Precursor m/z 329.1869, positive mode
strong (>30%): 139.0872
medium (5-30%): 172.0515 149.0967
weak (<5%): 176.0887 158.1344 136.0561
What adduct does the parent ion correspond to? [M+H]+. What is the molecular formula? C19H24N2O3. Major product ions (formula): 149.0967 C10H13O+, 139.0872 C7H11N2O+. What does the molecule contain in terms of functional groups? amide, methoxy, benzene ring, pyridine. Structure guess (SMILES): C(=O)(CC(CC)c1ccc(OC)cc1)Nc1c(C)ccn(C)c1=O. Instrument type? Orbitrap ID-X. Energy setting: 30% (normalized).
